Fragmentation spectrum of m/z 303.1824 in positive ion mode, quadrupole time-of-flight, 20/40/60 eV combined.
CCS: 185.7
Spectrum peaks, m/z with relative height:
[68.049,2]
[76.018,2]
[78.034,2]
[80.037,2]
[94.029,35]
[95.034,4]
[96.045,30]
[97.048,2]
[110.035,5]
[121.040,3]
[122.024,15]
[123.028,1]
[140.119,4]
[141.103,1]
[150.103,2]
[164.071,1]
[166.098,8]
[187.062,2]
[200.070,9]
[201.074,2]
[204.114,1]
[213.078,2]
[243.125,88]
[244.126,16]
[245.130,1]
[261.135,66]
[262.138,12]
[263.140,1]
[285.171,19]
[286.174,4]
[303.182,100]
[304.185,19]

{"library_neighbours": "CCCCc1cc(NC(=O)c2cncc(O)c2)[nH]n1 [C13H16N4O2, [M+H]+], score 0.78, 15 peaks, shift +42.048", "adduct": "[M+H]+", "neutral_mass": "302.1743", "candidate_formulas": "C11H25F3N4S (-0.3 ppm), C16H22N4O2 (+2.8 ppm), C11H20F2N8 (-9.2 ppm); 17 CHNOPSFCl formulas within 10 ppm", "formula": "C16H22N4O2", "fragments": "261.135 C13H17N4O2+; 243.125 C13H15N4O+; 94.029 C5H4NO+", "rdbe": "8", "groups": "amide, pyridine, pyrazole", "smiles": "CCCCc1cc(NC(=O)c2cncc(OC(C)C)c2)[nH]n1"}
